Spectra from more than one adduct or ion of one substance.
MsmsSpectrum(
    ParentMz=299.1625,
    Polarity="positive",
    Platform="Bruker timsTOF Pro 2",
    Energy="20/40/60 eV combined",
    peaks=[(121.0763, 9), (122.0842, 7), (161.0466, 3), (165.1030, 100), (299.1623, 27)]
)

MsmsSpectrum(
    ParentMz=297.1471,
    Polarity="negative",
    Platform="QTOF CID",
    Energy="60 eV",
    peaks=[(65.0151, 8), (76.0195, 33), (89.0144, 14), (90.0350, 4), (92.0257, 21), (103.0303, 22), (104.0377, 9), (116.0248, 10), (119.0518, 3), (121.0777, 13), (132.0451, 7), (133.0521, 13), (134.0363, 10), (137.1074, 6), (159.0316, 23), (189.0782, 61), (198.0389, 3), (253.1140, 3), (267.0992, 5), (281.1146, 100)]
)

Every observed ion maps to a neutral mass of 298.1552 from 299.1625 as [M+H]+; 298.1544 from 297.1471 as [M-H]-.
Q: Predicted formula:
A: C15H18N6O
Q: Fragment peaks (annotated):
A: from the [M-H]- precursor, 281.1146 C14H13N6O-; 159.0316 C7H3N4O-; 103.0303 C6H3N2-; 92.0257 C4H2N3-; 89.0144 C5HN2-
Q: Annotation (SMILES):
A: Cn1nc(C(C)(C)C)cc1C(=O)Nc1ccnc2ccnn12
